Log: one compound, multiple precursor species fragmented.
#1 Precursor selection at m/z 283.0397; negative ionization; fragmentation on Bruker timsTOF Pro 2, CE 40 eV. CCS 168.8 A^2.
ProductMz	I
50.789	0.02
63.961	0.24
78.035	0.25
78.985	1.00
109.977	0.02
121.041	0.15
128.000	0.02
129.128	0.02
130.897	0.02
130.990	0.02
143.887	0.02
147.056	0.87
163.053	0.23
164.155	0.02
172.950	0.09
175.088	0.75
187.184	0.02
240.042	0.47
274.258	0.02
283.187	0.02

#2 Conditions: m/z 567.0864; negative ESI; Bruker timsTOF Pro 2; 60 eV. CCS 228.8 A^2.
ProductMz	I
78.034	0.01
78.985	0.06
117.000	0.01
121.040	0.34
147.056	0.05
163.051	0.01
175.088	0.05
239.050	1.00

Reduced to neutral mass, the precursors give 284.0470 from 283.0397 as [M-H]-, 284.0468 from 567.0864 as [2M-H]-.
FORMULA: C11H12N2O5S
FRAGMENTS: from the [M-H]- precursor, 175.088 C10H11N2O-; 147.056 C8H7N2O-; 78.985 CH3O2S-; 78.035 C5H4N-; 63.961 O2S-
SMILES: O=C(O)c1cccc(C(=O)NC2CCS(=O)(=O)C2)n1
